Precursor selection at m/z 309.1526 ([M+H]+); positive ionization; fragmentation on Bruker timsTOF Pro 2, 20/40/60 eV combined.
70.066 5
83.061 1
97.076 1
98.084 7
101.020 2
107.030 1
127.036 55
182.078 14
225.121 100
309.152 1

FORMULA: C15H18F2N4O
FRAGMENTS: 225.121 C12H15F2N2+; 182.078 C10H10F2N+; 127.036 C7H5F2+; 98.084 C5H10N2+; 70.066 C4H8N+
RDBE: 8
SMILES: o1nc(C)nc1C1CN(Cc2cccc(F)c2F)CCN1C
